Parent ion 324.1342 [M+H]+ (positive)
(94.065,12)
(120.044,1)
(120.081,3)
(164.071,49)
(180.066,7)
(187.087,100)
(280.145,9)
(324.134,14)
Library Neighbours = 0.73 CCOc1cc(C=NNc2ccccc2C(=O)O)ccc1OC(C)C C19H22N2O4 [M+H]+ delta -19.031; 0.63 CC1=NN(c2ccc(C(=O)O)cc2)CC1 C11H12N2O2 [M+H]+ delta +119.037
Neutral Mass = 323.1270
Formula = C18H17N3O3
Groups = ester; benzene ring; pyridine; pyrimidine
Smiles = Cc1ccc(C(=O)OCCn2c(C)nc3ccccc3c2=O)cn1
Name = 2-(2-methyl-4-oxo-3(4H)-quinazolinyl)ethyl 6-methylnicotinate
Instrument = Orbitrap ID-X
Collision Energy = 20% (normalized)
